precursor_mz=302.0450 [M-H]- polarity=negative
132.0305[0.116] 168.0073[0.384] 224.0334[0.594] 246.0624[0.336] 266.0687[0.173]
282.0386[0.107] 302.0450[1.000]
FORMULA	C10H11ClFN5O3
PRECURSOR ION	C10H10ClFN5O3-
CLASS	Purine 2-deoxyribonucleosides
SMILES	Nc1nc(Cl)nc2c1ncn2C1OC(CO)C(O)C1F
NAME	Clofarabine
INSTRUMENT	Orbitrap ID-X
COLLISION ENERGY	NCE 20
